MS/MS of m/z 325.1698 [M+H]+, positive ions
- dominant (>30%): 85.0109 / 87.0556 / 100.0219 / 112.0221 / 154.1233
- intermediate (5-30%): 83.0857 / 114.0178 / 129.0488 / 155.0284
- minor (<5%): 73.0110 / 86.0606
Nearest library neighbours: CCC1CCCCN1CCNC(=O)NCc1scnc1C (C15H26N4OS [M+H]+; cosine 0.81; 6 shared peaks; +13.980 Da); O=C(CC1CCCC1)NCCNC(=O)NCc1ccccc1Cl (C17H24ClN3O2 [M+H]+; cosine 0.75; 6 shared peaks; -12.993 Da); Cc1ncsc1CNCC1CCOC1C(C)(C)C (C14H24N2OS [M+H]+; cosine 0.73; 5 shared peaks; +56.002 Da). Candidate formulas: C15H24N4O2S (+1.6 ppm), C10H19F3N8O (-2.7 ppm), C13H29N2O3PS (-3.5 ppm), C14H29ClN2O2S (-4.0 ppm), C17H22F2N2O2 (-7.4 ppm); 33 CHNOPSFCl formulas within 10 ppm. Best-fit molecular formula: C15H24N4O2S. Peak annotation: 155.0284 C6H7N2OS+, 154.1233 C9H16NO+, 129.0488 C5H9N2S+, 112.0221 C5H6NS+, 100.0219 C4H6NS+, 87.0556 C3H7N2O+, 86.0606 C4H8NO+, 83.0857 C6H11+. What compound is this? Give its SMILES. Cc1ncsc1CNC(=O)NCCNC(=O)CC1CCCC1. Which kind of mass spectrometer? Bruker timsTOF Pro 2. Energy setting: 60 eV. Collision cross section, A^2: 181.9.
